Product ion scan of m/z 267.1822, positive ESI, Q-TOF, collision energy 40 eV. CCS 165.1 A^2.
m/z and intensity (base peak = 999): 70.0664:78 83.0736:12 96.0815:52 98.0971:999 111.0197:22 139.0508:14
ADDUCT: [M+H]+
FORMULA: C13H22N4O2
SMILES: CCOc1cc(C(=O)N(C)C2CCCN(C)C2)n[nH]1
